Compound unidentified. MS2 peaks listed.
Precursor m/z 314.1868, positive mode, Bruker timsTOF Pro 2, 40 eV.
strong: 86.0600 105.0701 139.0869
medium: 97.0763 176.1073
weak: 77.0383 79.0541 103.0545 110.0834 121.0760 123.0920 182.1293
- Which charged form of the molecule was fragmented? [M+H]+
- Determine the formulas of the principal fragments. 139.0869 C7H11N2O+, 105.0701 C8H9+, 86.0600 C4H8NO+
- Molecular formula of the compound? C18H23N3O2
- double_bond_equivalents: 9
- List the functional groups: amide; benzene ring; morpholine; pyrazole
- In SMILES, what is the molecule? Cc1ccccc1CC(=O)N1CCOCC1c1c(C)n[nH]c1C
